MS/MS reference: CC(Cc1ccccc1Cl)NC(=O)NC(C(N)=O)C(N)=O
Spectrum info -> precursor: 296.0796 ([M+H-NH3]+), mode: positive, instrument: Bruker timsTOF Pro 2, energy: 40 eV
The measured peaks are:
MZ|rel_int
189.049|4
125.015|100
89.038|12
73.039|10
Ion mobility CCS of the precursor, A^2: 159.6
